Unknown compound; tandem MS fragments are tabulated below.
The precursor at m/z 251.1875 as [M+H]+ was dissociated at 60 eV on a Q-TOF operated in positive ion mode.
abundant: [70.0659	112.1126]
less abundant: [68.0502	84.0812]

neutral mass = 250.1794
precursor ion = C13H23N4O+
fragments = 112.1126 C7H14N+; 84.0812 C5H10N+; 70.0659 C4H8N+
formula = C13H22N4O
smiles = CCCN1CCCC1C(=O)Nc1cc(C)nn1C
